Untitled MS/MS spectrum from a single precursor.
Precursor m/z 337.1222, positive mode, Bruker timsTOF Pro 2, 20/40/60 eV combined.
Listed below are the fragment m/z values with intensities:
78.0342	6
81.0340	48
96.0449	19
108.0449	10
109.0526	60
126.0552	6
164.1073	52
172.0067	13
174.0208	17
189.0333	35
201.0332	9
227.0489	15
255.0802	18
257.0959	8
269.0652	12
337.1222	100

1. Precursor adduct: [M+H]+
2. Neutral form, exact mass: 336.1144
3. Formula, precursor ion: C16H21N2O4S+
4. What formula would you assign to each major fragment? 255.0802 C11H15N2O3S+, 227.0489 C9H11N2O3S+, 174.0208 C6H8NO3S+, 172.0067 C6H6NO3S+, 164.1073 C10H14NO+, 109.0526 C6H7NO+, 96.0449 C5H6NO+, 81.0340 C5H5O+
5. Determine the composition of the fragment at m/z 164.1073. C10H14NO+
6. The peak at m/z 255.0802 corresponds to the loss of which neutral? C5H6O
7. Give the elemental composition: C16H20N2O4S
8. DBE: 8
9. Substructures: methoxy, sulfonamide, pyridine, furan
10. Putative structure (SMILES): COc1ccc(S(=O)(=O)N(Cc2ccco2)C2CCCC2)cn1
